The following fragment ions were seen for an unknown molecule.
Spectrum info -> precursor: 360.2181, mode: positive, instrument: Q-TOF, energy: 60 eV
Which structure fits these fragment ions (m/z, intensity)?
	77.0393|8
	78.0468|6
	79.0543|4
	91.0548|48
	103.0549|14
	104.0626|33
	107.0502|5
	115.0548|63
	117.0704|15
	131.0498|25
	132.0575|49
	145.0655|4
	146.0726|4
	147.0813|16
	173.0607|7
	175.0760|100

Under [M+H]+, neutral M equals 360.2181 - 1.0073 = 359.2108 Da.
Candidates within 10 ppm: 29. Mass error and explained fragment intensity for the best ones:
C21H29NO4 +3.2 ppm, 98%
C19H26FN5O -3.7 ppm, 72%
C21H30ClN3 -5.6 ppm, 54%
C15H30N5O3P +6.1 ppm, 50%
m/z 173.0607 -> C11H9O2+ (from C21H29NO4); no match within C19H26FN5O.
C21H29NO4 accounts for the largest share of fragment intensity and is selected (+3.2 ppm, RDBE 8).
Assigned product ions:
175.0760 C11H11O2+, loss of C10H19NO2
147.0813 C10H11O+, loss of C11H19NO3
132.0575 C9H8O+, loss of C12H22NO3
131.0498 C9H7O+, loss of C12H23NO3
115.0548 C9H7+, loss of C12H23NO4
104.0626 C8H8+, loss of C13H22NO4
91.0548 C7H7+, loss of C14H23NO4; benzyl/tropylium
These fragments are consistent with 3-cyclopropyl-N-[(1R,3R)-3-ethoxy-7-oxaspiro[3.5]nonan-1-yl]-4-methoxybenzamide, C21H29NO4 (CCOC1CC(NC(=O)c2ccc(OC)c(C3CC3)c2)C12CCOCC2).
